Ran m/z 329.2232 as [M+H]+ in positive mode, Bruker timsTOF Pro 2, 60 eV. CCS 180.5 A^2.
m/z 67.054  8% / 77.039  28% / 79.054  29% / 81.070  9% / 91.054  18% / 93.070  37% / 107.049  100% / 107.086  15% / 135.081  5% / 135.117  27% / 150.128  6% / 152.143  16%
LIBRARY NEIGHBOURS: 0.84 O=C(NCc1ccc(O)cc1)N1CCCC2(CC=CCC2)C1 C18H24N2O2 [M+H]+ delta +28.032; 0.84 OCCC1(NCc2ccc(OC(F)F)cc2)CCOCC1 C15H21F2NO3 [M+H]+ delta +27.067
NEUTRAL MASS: 328.2151
CANDIDATE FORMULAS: C17H29FN2O3 (-0.9 ppm), C20H28N2O2 (+2.6 ppm), C17H29F5 (-9.2 ppm); 19 CHNOPSFCl formulas within 10 ppm
FORMULA: C20H28N2O2
FRAGMENTS: 107.049 C7H7O+; 93.070 C7H9+; 79.054 C6H7+
SMILES: O=C(NC(C)Cc1ccc(O)cc1)N1CC2CC3CC(C2)CC1C3
